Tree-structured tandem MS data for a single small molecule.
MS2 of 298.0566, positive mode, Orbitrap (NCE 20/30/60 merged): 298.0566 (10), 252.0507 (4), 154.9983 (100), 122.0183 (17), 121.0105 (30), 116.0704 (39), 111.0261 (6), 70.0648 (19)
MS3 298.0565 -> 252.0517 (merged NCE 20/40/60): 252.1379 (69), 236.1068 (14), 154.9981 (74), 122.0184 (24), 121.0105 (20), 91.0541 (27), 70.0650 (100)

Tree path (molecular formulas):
C13H16NO3S2+ -(CH2O2)-> C12H14NOS2+
1. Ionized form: [M+H]+
2. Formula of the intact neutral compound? C13H15NO3S2
3. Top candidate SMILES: O=C(O)C1CCCN1C(=O)C1SCCc2sccc21
